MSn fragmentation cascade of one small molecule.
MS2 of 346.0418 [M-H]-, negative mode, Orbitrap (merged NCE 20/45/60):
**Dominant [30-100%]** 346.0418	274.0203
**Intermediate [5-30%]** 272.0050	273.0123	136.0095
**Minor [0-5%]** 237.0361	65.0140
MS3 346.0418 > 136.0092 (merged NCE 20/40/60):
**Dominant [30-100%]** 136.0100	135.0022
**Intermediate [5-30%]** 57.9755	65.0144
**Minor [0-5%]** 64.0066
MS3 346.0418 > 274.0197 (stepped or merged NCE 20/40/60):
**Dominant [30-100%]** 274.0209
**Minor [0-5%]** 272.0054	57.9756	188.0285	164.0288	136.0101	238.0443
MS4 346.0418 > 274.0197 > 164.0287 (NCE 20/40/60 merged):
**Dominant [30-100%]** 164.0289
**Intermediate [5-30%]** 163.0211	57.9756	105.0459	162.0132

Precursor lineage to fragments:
C16H13ClN3O2S- -(C3H4O2)-> C13H9ClN3S- -(C6H3Cl)-> C7H6N3S-
1. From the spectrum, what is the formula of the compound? C16H14ClN3O2S
2. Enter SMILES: CCOC(=O)c1sc2ncnc(Nc3ccc(Cl)cc3)c2c1C
